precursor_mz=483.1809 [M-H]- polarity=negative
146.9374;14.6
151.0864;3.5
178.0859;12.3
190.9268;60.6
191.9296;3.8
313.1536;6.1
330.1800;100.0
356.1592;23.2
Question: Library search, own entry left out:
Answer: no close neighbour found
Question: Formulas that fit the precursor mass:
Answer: C17H31Cl2FN8O3 (+0.3 ppm), C16H31F3N2O11 (+0.4 ppm), C25H29ClN4O4 (+0.9 ppm), C22H33Cl2F3N2O2 (+2.2 ppm), C20H29ClF4N4O3 (+3.6 ppm); 154 CHNOPSFCl formulas within 5 ppm
Question: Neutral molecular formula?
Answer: C25H29ClN4O4
Question: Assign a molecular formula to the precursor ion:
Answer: C25H28ClN4O4-
Question: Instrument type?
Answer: Orbitrap ID-X
Question: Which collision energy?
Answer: NCE 20
